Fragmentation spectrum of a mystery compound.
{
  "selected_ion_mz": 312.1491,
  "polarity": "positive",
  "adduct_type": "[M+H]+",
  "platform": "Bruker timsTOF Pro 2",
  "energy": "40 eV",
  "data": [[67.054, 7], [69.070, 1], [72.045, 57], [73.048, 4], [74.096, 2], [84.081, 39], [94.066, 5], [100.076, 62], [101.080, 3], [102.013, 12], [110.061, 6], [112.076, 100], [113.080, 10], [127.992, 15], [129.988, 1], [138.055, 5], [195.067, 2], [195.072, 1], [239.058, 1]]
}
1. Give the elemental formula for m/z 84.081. C5H10N+
2. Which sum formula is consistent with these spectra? C13H21N5O2S
3. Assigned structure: CCN(CC)C(=O)N1CCC(C(=O)Nc2nncs2)CC1
4. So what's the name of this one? N1,N1-diethyl-N4-(1,3,4-thiadiazol-2-yl)piperidine-1,4-dicarboxamide
